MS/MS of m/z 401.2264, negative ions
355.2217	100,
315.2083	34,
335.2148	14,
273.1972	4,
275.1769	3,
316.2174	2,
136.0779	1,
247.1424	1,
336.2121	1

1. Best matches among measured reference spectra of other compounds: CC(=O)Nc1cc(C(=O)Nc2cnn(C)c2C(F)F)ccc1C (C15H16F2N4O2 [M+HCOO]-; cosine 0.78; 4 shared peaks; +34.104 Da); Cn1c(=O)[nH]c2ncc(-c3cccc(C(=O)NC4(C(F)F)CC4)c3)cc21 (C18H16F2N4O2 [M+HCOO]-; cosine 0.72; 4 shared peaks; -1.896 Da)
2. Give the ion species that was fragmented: [M+HCOO]-
3. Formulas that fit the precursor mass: C19H30F2N2O2 (+1.9 ppm), C22H29FN2O (+5.1 ppm), C12H33N6O4P (-5.3 ppm); 28 CHNOPSFCl formulas within 10 ppm
4. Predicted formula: C19H30F2N2O2
5. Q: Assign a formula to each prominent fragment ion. 355.2217 C19H29F2N2O2-, 315.2083 C19H27N2O2-, 273.1972 C17H25N2O-
6. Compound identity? N-{1-[1-(2-cyclobutylpropanoyl)piperidin-4-yl]cyclopropyl}-3,3-difluorobutanamide
7. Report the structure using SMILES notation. CC(C(=O)N1CCC(C2(NC(=O)CC(C)(F)F)CC2)CC1)C1CCC1
8. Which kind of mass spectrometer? Bruker timsTOF Pro 2
9. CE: 20/40/60 eV combined
10. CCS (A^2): 197.4
